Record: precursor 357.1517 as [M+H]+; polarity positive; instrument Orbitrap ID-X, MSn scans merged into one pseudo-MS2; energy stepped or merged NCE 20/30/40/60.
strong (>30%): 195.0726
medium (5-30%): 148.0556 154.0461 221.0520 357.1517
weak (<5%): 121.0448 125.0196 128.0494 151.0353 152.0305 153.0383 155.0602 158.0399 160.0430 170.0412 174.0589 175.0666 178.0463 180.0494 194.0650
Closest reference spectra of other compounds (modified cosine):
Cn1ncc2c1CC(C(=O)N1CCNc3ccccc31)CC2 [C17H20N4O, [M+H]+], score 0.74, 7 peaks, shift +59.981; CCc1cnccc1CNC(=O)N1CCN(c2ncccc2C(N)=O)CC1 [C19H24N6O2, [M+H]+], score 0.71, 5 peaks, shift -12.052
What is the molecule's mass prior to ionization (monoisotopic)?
356.1449
Give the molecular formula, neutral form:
C19H18F2N4O
Q: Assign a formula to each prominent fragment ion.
221.0520 C11H7F2N2O+, 195.0726 C10H9F2N2+, 158.0399 C10H5FN+
Write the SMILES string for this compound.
Cc1cc(NC(=O)Nc2ccc(N(C)C)cc2)c2cc(F)cc(F)c2n1
